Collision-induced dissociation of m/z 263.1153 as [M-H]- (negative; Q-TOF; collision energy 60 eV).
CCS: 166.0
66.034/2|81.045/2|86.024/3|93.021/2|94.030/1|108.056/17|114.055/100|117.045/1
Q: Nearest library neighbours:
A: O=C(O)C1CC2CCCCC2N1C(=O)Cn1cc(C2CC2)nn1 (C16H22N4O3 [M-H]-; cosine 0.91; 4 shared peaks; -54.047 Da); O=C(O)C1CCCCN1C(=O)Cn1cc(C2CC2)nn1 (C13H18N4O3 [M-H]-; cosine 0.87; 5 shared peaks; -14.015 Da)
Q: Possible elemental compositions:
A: C12H16N4O3 (+1.3 ppm), C10H18F2N4S (+2.1 ppm), C11H21ClN2O3 (-5.7 ppm); 12 CHNOPSFCl formulas within 10 ppm
Q: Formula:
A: C12H16N4O3
Q: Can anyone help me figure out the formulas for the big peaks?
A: 114.055 C5H8NO2-, 108.056 C5H6N3-, 86.024 C3H4NO2-
Q: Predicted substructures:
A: carboxylic acid; amide; pyrrolidine
Q: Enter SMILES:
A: O=C(O)C1CCCN1C(=O)Cn1cc(C2CC2)nn1
